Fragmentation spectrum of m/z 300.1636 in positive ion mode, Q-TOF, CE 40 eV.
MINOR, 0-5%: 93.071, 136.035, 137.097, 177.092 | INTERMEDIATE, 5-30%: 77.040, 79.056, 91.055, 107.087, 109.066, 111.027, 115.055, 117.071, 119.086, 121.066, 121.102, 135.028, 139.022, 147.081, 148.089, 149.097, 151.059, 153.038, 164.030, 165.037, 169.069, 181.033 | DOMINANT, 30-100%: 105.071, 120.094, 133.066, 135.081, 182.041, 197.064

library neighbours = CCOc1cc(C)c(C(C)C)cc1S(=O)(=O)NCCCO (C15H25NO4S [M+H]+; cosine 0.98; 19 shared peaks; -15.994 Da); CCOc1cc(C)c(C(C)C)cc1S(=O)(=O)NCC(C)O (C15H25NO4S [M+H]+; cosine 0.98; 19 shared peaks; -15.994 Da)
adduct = [M+H]+
neutral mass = 299.1555
formula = C15H25NO3S
precursor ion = C15H26NO3S+
fragments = 197.064 C10H13O2S+, 182.041 C9H10O2S+, 149.097 C10H13O+, 135.081 C9H11O+, 133.066 C9H9O+, 120.094 C9H12+, 105.071 C8H9+, 91.055 C7H7+
smiles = CCOc1cc(C)c(C(C)C)cc1S(=O)(=O)NC(C)C
